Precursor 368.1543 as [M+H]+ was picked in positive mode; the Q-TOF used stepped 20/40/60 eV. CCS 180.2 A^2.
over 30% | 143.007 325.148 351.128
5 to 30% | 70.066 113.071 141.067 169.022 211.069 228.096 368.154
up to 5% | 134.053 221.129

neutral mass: 367.1463
precursor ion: C18H24ClFN3O2+
fragments: 351.128 C18H21ClFN2O2+, 325.148 C17H23ClFN2O+, 228.096 C12H16ClFN+, 169.022 C9H7ClF+, 143.007 C7H5ClF+, 141.067 C6H9N2O2+, 113.071 C5H9N2O+, 70.066 C4H8N+
neutral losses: H3N (ammonia) to 351.128; CHNO (isocyanic acid) to 325.148
diagnostic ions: 70.066 = pyrrolinium (proline/pyrrolidine immonium)
formula: C18H23ClFN3O2
rdbe: 8
groups: amide; urea; benzene ring; pyrrolidine; aryl fluoride; aryl chloride
smiles: NC(=O)N1CCCC1C(=O)NCC1(c2cccc(Cl)c2F)CCCC1
